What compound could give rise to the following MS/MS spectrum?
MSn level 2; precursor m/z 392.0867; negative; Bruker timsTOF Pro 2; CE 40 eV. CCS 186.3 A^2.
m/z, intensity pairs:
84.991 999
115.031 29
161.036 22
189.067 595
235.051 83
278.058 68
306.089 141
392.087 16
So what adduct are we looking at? [M-H]-. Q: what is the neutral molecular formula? C18H14F3N3O4. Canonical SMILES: CCn1c(=O)[nH]c2cc(C(=O)Nc3ccccc3OC(F)(F)F)ccc2c1=O.
